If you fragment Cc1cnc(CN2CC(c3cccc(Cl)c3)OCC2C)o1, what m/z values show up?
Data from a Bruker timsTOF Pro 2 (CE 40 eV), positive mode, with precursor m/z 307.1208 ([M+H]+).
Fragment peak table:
96.045 36
131.061 27
139.032 28
159.056 79
194.074 100
224.085 78
